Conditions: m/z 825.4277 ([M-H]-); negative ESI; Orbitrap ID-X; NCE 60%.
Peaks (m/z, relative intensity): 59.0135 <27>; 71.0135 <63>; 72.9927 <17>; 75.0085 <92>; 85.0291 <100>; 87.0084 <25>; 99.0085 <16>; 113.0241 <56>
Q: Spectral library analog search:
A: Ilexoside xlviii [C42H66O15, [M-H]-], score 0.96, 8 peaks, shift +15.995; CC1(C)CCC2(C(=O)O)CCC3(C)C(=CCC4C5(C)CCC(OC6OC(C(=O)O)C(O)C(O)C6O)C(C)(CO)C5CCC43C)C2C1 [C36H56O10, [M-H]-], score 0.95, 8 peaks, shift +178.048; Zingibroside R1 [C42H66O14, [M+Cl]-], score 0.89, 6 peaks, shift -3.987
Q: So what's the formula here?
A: C42H66O16
Q: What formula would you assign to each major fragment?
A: 85.0291 C4H5O2-, 75.0085 C2H3O3-, 71.0135 C3H3O2-
Q: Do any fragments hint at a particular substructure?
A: 113.0241 = hexuronic-acid or hexose ring fragment; 59.0135 = acetate or sugar cross-ring ion
Q: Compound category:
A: Terpene glycosides
Q: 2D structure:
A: CC1(C)CCC2(C(=O)OC3OC(CO)C(O)C(O)C3O)CCC3(C)C(=CCC4C5(C)CCC(OC6OC(C(=O)O)C(O)C(O)C6O)C(CO)(CO)C5CCC43C)C2C1
